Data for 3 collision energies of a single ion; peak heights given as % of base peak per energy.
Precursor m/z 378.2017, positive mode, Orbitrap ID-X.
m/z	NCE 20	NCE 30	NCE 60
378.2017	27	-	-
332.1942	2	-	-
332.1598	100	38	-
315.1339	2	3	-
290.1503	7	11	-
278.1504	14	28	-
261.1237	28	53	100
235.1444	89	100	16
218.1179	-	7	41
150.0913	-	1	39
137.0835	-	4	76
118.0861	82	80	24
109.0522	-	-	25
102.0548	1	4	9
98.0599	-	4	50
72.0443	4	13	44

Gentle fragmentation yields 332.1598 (C17H22N3O4+) as the main ion, while stronger fragmentation makes 261.1237 (C14H17N2O3+) the main ion.
{"adduct": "[M+H]+", "fragments": "332.1598 C17H22N3O4+, 290.1503 C15H20N3O3+, 278.1504 C14H20N3O3+, 261.1237 C14H17N2O3+, 235.1444 C13H19N2O2+, 218.1179 C13H16NO2+, 150.0913 C9H12NO+, 137.0835 C8H11NO+", "formula": "C19H27N3O5", "smiles": "CCOC(=O)CCNC(=O)NCC1CC(=O)N(c2ccc(OCC)cc2)C1"}
